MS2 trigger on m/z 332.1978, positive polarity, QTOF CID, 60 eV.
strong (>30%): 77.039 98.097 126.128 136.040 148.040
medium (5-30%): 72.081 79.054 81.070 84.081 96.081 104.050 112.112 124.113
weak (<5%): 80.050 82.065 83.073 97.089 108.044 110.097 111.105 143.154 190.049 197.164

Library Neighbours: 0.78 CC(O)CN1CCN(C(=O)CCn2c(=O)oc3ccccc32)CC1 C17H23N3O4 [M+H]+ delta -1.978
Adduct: [M+H]+
Neutral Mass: 331.1896
Candidate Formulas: C11H25N9OS (+0.7 ppm), C18H25N3O3 (+2.8 ppm), C13H26ClN7O (+5.4 ppm), C23H25NO (-9.3 ppm); 23 CHNOPSFCl formulas within 10 ppm
Formula: C18H25N3O3
Fragments: 148.040 C8H6NO2+; 136.040 C7H6NO2+; 77.039 C6H5+
Smiles: CCN1CCCC(CNC(=O)CCn2c(=O)oc3ccccc32)C1
